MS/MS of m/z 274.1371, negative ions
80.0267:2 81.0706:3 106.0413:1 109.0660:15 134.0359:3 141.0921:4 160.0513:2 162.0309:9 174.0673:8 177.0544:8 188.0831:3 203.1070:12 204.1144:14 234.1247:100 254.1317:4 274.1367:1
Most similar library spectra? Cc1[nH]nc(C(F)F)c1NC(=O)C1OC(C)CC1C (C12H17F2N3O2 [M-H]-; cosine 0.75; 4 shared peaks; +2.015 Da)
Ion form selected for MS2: [M-H]-
Give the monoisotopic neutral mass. 275.1445
Which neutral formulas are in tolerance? C12H19F2N3O2 (-0.6 ppm), C15H18FN3O (+3.6 ppm), C18H17N3 (+7.7 ppm), C8H15F2N9 (+9.2 ppm); 12 CHNOPSFCl formulas within 10 ppm
What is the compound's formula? C12H19F2N3O2
Major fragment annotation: 234.1247 C12H16N3O2-; 204.1144 C11H14N3O-; 177.0544 C8H7N3O2-; 174.0673 C9H8N3O-; 109.0660 C7H9O-
2D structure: FC(F)c1n[nH]c(C)c1NC(=O)C(OC)C(C)CC
Which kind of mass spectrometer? Bruker timsTOF Pro 2
CE: stepped 20/40/60 eV
CCS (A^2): 161.0
